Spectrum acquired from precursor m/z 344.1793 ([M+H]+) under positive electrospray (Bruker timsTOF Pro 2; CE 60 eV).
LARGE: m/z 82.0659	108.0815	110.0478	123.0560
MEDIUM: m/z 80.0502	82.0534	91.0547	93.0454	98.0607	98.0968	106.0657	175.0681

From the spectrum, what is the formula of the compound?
C16H23F2N3O3
Product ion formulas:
175.0681 C7H9F2N2O+; 110.0478 C5H6N2O+; 106.0657 C7H8N+; 98.0968 C6H12N+; 98.0607 C5H8NO+; 91.0547 C7H7+; 82.0659 C5H8N+; 82.0534 C4H6N2+
Substructures:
amide; pyridine; piperidine
What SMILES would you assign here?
CCON1CCC(CC(=O)Nc2cccc(OCC(F)F)n2)CC1
